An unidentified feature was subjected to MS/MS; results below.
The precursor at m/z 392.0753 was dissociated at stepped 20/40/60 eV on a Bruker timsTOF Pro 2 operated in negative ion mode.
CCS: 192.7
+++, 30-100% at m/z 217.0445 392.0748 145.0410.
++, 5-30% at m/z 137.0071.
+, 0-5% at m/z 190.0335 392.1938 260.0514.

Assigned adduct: [M-H]-. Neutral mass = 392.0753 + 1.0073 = 393.0826 Da.
Elemental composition C17H19N3O4S2 (+2.2 ppm, RDBE 10), picked from 170 formulas within 10 ppm.
Sub-formulas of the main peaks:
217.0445 C11H9N2OS-, loss of C6H9NO3S
190.0335 C10H8NOS-, loss of C7H10N2O3S
Assigned: N-(4-{[(3-methyl-1,1-dioxo-1lambda6-thiolan-3-yl)carbamoyl]methyl}-1,3-thiazol-2-yl)benzamide / C17H19N3O4S2 / CC1(NC(=O)Cc2csc(NC(=O)c3ccccc3)n2)CCS(=O)(=O)C1
